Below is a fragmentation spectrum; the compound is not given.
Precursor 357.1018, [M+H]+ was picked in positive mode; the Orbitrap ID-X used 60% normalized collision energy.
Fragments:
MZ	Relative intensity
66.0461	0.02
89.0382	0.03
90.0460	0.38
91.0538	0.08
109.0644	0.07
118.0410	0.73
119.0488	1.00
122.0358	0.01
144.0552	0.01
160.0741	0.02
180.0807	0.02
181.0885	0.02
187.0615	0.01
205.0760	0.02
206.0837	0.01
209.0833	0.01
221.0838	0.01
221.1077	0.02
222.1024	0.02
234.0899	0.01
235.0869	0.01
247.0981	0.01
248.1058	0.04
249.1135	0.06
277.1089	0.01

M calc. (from [M+H]+): 357.1018 - 1.0073 = 356.0945 Da
Accurate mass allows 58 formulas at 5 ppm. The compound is C17H16N4O3S (+0.6 ppm, 12 rings plus double bonds).
Fragment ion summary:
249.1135 C15H13N4+, loss of C2H4O3S
119.0488 C8H7O+, loss of C9H10N4O2S
91.0538 C7H7+, loss of C10H10N4O3S; benzyl/tropylium
90.0460 C7H6+, loss of C10H11N4O3S
89.0382 C7H5+, loss of C10H12N4O3S
Fragmentation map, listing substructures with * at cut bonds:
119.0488 *Cc1ccc(C(*)=O)cc1
91.0538 *Cc1ccc(*)cc1
90.0460 *Cc1ccc(*)cc1
89.0382 *Cc1ccc(*)cc1
Our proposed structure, c1cc(CS(C)(=O)=O)ccc1C(=O)Nc1cccc(-c2ncn[nH]2)c1, matches the formula C17H16N4O3S.
